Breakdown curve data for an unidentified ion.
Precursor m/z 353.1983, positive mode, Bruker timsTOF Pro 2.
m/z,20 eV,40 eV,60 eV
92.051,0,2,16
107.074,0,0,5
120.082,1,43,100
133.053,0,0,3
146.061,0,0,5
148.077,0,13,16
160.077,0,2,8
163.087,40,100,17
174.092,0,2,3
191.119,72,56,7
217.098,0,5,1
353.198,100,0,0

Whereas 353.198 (C20H25N4O2+) is the most intense fragment under gentle conditions, 120.082 (C8H10N+) prevails under harsh ones.
ADDUCT	[M+H]+
FRAGMENTS	191.119 C11H15N2O+, 163.087 C9H11N2O+, 148.077 C9H10NO+, 120.082 C8H10N+, 92.051 C6H6N+
FORMULA	C20H24N4O2
SMILES	C(=O)(NCCc1ncccc1C)N1CC2CC(C1)c1cccc(=O)n1C2
